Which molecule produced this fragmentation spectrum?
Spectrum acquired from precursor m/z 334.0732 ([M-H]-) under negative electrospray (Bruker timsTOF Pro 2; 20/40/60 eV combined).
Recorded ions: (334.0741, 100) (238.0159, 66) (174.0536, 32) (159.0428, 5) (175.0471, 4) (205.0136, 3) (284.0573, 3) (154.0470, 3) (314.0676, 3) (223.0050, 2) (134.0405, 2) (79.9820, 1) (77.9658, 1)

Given [M-H]-, one obtains M = 334.0732 + 1.0073 = 335.0805 Da.
Mass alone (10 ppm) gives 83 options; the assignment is C14H16F3NO3S, error +0.5 ppm, RDBE 6.
The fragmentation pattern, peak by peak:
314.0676 C14H14F2NO3S-, loss of hydrogen fluoride (FH)
238.0159 C8H7F3NO2S-, loss of C6H8O
205.0136 C8H7F2O2S-, loss of C6H8FNO
159.0428 C8H6F3-, loss of C6H9NO3S
Fragment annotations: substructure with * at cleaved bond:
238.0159 *NS(=O)(=O)c1ccc(C)c(C(F)(F)F)c1
159.0428 *c1ccc(C)c(C(F)(F)F)c1
Our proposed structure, Cc1ccc(S(=O)(=O)NC2C=CC(CO)C2)cc1C(F)(F)F, matches the formula C14H16F3NO3S.
